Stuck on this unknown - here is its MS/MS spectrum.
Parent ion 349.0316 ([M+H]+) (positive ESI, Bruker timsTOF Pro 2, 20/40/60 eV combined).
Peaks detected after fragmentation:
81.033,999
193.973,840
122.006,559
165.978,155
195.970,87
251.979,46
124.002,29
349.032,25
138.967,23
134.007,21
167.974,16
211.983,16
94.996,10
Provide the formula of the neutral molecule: C15H12N2O4S2
Key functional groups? ester, amide, furan, thiophene, thiazole
Assigned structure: O=C(COC(=O)c1csc(-c2cccs2)n1)NCc1ccco1
